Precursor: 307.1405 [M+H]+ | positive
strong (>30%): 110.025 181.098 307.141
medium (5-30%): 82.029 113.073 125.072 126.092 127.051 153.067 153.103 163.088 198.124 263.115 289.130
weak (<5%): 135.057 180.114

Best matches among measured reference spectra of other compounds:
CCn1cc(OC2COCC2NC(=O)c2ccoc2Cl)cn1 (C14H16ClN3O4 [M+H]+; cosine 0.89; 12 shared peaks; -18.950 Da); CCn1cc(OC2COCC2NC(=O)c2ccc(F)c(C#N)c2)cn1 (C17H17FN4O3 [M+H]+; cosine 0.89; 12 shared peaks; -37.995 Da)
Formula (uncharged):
C14H18N4O4
Formula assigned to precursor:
C14H19N4O4+
Can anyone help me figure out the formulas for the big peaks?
289.130 C14H17N4O3+; 181.098 C9H13N2O2+; 163.088 C9H11N2O+; 125.072 C6H9N2O+; 110.025 C5H4NO2+
Proposed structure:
CCn1cc(OC2COCC2NC(=O)c2conc2C)cn1
Instrument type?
Bruker timsTOF Pro 2
Collision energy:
20 eV
Collision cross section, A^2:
171.6
